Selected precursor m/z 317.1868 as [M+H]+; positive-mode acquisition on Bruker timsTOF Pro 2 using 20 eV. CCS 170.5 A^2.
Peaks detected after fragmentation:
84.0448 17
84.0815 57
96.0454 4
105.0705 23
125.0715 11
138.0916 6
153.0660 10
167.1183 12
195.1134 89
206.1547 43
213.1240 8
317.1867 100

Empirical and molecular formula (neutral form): C18H24N2O3. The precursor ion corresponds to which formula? C18H25N2O3+. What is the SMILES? C1CC(C(=O)N2CCC(OCCc3ccccc3)CC2)NC1=O.
